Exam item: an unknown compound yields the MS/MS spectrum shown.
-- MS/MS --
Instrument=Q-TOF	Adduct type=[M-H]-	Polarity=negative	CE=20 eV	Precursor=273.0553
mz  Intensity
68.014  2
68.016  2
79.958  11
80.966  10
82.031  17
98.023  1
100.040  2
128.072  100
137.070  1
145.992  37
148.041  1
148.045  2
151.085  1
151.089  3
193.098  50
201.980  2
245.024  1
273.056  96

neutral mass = 274.0623
formula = C10H14N2O5S
smiles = O=C(O)CN(C1CCC1)S(=O)(=O)Cc1ccon1
